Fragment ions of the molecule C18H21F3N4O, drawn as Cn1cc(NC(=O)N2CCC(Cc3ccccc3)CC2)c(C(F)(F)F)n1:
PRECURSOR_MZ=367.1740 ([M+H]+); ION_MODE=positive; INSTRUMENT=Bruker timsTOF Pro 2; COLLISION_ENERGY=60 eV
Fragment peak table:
181.0522 = 0.03 | 172.0319 = 0.55 | 154.0412 = 0.08 | 149.0462 = 0.08 | 131.0858 = 0.09 | 129.0700 = 0.06 | 121.0512 = 0.03 | 117.0702 = 0.29 | 115.0547 = 0.14 | 112.0307 = 0.03 | 105.0704 = 0.06 | 91.0545 = 1.00
